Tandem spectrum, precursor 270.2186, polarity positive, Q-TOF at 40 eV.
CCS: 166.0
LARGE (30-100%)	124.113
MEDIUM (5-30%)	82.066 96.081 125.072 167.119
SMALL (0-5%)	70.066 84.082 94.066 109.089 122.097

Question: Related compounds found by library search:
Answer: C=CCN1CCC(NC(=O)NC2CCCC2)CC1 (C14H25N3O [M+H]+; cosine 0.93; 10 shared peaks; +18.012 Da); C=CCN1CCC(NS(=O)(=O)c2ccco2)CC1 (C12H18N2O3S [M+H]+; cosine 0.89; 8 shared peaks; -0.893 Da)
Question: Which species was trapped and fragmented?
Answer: [M+H]+
Question: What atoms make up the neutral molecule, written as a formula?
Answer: C14H27N3O2
Question: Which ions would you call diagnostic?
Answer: 84.082 = tetrahydropyridinium (piperidine type)
Question: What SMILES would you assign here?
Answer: C=CCN1CCC(NC(=O)NC(CO)C(C)C)CC1
Question: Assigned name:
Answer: 3-[(2S)-1-hydroxy-3-methylbutan-2-yl]-1-[1-(prop-2-en-1-yl)piperidin-4-yl]urea
